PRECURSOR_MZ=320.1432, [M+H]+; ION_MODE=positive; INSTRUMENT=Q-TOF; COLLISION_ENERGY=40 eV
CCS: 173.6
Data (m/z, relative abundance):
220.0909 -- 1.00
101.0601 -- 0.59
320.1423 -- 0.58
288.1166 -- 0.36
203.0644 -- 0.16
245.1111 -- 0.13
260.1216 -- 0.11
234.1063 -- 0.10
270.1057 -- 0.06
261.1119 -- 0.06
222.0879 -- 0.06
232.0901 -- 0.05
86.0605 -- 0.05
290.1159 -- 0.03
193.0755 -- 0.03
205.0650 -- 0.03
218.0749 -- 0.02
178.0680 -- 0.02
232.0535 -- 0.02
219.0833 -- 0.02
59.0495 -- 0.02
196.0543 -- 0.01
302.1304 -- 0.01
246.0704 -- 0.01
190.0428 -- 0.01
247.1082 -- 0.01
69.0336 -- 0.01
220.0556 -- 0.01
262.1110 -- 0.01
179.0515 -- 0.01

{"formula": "C16H21N3O2S", "smiles": "c12c(sc3ncnc(NCCCC(=O)OC)c13)CCCCC2", "name": "methyl 4-({8-thia-4,6-diazatricyclo[7.5.0.0,2,7]tetradeca-1(9),2,4,6-tetraen-3-yl}amino)butanoate"}
